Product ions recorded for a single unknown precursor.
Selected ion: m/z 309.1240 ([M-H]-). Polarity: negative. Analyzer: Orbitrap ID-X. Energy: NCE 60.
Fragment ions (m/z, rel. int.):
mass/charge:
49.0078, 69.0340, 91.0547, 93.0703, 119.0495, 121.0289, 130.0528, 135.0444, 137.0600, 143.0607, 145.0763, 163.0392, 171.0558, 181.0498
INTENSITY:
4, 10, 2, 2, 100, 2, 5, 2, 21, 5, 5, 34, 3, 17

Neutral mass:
310.1317
Precursor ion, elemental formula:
C18H17N2O3-
Which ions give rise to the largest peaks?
163.0392 C9H7O3-; 137.0600 C8H9O2-; 119.0495 C8H7O-
Give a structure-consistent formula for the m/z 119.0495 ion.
C8H7O-
The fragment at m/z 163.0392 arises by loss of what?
C9H10N2
Which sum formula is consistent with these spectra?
C18H18N2O3
IHD?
11
Name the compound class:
Organooxygen compounds
What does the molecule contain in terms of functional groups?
ketone; phenol; benzene ring; imidazole
Best-matching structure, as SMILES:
CCc1cc(C(=O)Cc2nc3ccccc3n2C)c(O)cc1O
